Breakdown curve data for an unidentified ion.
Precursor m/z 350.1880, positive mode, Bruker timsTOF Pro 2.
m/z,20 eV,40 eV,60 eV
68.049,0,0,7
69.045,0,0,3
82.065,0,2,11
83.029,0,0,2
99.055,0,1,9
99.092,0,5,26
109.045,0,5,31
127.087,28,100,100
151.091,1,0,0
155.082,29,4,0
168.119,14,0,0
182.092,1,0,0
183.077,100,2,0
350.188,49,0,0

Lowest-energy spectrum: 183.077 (C8H11N2O3+) on top. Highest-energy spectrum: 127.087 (C6H11N2O+) on top.
Adduct: [M+H]+
Fragments: 183.077 C8H11N2O3+, 168.119 C10H15FN+, 155.082 C7H11N2O2+, 127.087 C6H11N2O+, 109.045 C7H6F+, 99.092 C5H11N2+, 82.065 C5H8N+
Formula: C18H24FN3O3
Smiles: CCN1CCN(CC(=O)NCC(C)(C)c2ccccc2F)C(=O)C1=O
